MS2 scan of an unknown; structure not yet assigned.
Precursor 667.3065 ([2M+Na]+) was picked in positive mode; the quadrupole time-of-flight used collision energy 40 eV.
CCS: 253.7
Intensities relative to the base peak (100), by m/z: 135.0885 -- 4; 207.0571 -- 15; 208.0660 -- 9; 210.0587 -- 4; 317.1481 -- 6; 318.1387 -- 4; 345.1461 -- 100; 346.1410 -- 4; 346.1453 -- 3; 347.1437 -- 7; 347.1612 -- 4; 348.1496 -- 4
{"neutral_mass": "322.1576", "precursor_ion": "C28H44N12NaO2S2+", "fragments": "135.0885 C6H12N2Na+", "formula": "C14H22N6OS", "rdbe": "7", "groups": "amide; nitrile; thioether", "smiles": "CCN(CC(C)C#N)C(=O)CSc1nnnn1C1CCCC1", "name": "N-(2-cyano-2-methylethyl)-2-[(1-cyclopentyl-1H-1,2,3,4-tetrazol-5-yl)sulfanyl]-N-ethylacetamide"}
